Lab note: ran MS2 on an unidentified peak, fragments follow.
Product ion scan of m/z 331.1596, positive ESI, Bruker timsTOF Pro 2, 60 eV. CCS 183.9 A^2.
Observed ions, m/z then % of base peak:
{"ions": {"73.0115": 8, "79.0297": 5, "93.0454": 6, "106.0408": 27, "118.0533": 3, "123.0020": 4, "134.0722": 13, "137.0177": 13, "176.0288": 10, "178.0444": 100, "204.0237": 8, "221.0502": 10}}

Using [M+H]+, the arithmetic 331.1596 - 1.0073 gives 330.1523 Da for M.
Only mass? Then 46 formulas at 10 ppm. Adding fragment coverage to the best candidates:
C14H23FN4O2S -0.8 ppm, 87%
C17H22N4OS +2.7 ppm, 100%
C14H20F2N4O3 +6.0 ppm, 88%
C10H19FN10S +7.4 ppm, 96%
Preferred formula C17H22N4OS -- +2.7 ppm, RDBE 9, strongest fragment support.
Given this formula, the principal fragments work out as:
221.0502 C9H9N4OS+, loss of C8H14
204.0237 C9H6N3OS+, loss of C8H17N
178.0444 C8H8N3S+, loss of C9H15NO
176.0288 C8H6N3S+, loss of C9H17NO
137.0177 C6H5N2S+, loss of C11H18N2O
123.0020 C5H3N2S+, loss of C12H20N2O
79.0297 C4H3N2+, loss of C13H20N2OS
Q: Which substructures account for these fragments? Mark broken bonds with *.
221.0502 *NC(=O)c1sc(-c2ncccn2)nc1C
204.0237 *C(=O)c1sc(-c2ncccn2)nc1C
178.0444 *c1sc(-c2ncccn2)nc1C
176.0288 *c1sc(-c2ncccn2)nc1C
The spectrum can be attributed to N-(2-ethylcyclohexyl)-4-methyl-2-(pyrimidin-2-yl)-1,3-thiazole-5-carboxamide, C17H22N4OS, CCC1CCCCC1NC(=O)c1sc(-c2ncccn2)nc1C.
